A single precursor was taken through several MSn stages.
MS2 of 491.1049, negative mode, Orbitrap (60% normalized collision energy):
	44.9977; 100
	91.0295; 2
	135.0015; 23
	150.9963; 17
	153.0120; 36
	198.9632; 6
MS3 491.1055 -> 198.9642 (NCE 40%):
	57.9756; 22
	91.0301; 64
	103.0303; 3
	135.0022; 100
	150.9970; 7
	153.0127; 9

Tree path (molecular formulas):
C21H23N4O6S2- -(C15H20N2O4)-> C6H3N2O2S2-
Q: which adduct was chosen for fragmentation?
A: [M+HCOO]-
Q: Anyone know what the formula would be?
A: C20H22N4O4S2
Q: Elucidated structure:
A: COc1cccc(CNC(=O)C2CCCN(S(=O)(=O)c3cccc4nsnc34)C2)c1
